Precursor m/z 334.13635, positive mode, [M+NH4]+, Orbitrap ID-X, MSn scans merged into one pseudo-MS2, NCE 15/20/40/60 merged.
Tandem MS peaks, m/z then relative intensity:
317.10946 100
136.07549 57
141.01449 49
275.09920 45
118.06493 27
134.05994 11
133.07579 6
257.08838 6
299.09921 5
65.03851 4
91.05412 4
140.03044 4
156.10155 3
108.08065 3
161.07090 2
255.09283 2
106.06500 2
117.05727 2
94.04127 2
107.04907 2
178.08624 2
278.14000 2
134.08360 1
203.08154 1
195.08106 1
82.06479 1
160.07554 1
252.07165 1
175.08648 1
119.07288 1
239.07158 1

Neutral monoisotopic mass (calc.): 316.1023. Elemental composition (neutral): C17H14F2N2O2. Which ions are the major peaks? 317.10946 C17H15F2N2O2+; 275.09920 C15H13F2N2O+; 141.01449 C7H3F2O+. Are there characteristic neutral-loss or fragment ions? 91.05412 = benzyl/tropylium. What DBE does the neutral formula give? 11. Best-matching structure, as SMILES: CC(=O)N1CCc2ccc(NC(=O)c3c(F)cccc3F)cc21.
